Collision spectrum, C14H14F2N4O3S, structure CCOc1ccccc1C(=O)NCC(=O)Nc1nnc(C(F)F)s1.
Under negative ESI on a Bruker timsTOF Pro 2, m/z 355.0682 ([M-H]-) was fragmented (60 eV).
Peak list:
strong (>30%): 175.0277 200.0462 129.9882 149.9942 72.9865 74.9710 81.9758
medium (5-30%): 133.0658 204.0672 102.0350 131.0374 108.9801 98.0366 105.0345 118.0299 148.0402 136.0403
weak (<5%): 93.0351
